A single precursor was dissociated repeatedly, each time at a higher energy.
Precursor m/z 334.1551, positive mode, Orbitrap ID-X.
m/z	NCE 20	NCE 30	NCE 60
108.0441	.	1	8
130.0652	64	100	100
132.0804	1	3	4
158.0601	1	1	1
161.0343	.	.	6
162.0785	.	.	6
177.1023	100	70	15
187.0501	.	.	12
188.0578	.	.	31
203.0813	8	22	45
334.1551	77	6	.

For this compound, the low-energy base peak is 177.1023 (C10H13N2O+) and the high-energy base peak is 130.0652 (C9H8N+).
What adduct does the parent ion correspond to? [M+H]+. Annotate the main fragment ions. 203.0813 C11H11N2O2+; 188.0578 C10H8N2O2+; 187.0501 C10H7N2O2+; 177.1023 C10H13N2O+; 130.0652 C9H8N+. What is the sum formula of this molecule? C20H19N3O2. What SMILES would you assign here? CC(C)c1nc2cc(NC(=O)Cc3c[nH]c4ccccc34)ccc2o1.
